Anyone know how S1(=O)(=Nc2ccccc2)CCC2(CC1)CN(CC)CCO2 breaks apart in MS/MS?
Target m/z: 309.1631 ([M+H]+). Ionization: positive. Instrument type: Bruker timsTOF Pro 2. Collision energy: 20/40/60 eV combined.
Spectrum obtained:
[(309.1641, 1.00) C16H25N2O2S+; (217.1136, 0.53); (216.1057, 0.18) C10H18NO2S+; (202.1263, 0.20); (200.1108, 0.68) C10H18NOS+; (102.0919, 0.12) C5H12NO+; (92.0502, 0.39) C6H6N+]
